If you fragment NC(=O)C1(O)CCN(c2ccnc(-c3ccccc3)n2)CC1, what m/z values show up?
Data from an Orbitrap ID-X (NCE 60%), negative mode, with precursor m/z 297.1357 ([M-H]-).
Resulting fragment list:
41.0029|0.13; 41.9982|0.18; 67.0299|0.05; 69.0343|0.61;
170.0727|1.00
